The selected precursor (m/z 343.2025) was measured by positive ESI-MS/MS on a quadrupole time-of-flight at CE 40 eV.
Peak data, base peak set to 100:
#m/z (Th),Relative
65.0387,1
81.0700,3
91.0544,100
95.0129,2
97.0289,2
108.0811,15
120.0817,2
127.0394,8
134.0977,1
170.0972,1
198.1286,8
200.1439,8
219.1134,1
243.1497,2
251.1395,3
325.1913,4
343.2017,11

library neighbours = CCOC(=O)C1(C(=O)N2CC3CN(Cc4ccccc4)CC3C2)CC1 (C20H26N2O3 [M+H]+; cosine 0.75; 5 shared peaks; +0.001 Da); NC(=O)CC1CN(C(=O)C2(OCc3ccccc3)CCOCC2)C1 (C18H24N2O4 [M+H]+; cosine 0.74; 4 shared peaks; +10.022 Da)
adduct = [M+H]+
candidate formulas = C11H28FN6O3P (+2.2 ppm), C18H31O4P (-2.3 ppm), C20H26N2O3 (+2.6 ppm), C10H24F2N8O3 (+3.7 ppm), C17H27F5O (-8.7 ppm); 39 CHNOPSFCl formulas within 10 ppm
formula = C20H26N2O3
groups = ester; amide; methoxy; tertiary amine; benzene ring; pyrrolidine
smiles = C1C2CCC(NC(=O)C3(C(=O)OC)CC3)C2CN1Cc1ccccc1
